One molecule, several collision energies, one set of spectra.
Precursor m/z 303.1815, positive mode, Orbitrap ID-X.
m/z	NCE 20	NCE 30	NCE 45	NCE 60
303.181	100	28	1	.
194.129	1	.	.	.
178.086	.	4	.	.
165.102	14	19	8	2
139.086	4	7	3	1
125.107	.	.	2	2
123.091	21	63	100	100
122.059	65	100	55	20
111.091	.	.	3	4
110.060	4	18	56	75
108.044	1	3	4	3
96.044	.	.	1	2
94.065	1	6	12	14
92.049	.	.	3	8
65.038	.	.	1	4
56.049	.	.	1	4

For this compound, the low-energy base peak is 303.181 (C16H23N4O2+) and the high-energy base peak is 123.091 (C7H11N2+).
1. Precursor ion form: [M+H]+
2. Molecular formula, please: C16H22N4O2
3. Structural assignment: COc1ncccc1CNC(=O)CCc1c(C)nn(C)c1C
4. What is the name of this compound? N-[(2-METHOXYPYRIDIN-3-YL)METHYL]-3-(1,3,5-TRIMETHYL-1H-PYRAZOL-4-YL)PROPANAMIDE
